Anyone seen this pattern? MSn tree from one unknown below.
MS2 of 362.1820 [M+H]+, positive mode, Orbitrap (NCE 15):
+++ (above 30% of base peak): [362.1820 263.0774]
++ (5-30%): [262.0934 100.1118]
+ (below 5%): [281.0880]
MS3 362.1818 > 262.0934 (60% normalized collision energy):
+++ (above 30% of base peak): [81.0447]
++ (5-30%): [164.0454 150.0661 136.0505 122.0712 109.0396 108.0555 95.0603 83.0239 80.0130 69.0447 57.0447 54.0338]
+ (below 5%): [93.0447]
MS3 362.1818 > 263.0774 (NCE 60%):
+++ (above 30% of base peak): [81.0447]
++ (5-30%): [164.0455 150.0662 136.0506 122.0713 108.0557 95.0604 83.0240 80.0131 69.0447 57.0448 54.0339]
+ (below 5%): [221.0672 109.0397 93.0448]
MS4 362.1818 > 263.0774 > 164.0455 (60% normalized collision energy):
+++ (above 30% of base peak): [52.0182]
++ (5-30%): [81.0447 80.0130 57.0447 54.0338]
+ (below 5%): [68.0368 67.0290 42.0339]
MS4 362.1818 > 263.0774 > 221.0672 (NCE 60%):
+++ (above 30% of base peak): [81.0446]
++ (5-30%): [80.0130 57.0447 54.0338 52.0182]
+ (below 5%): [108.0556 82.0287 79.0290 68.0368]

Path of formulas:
C17H24N5O4+ -(C6H12O)-> C11H12N5O3+
C17H24N5O4+ -(C6H13N)-> C11H11N4O4+ -(C2H2O)-> C9H9N4O3+
FORMULA	C17H23N5O4
NAME	N-cyclohexyl-3-(7-hydroxy-1,3-dimethyl-2,4-dioxo-1,2,3,4-tetrahydropteridin-6-yl)propanamide
SMILES	Cn1c(=O)c2nc(CCC(=O)NC3CCCCC3)c(=O)[nH]c2n(C)c1=O
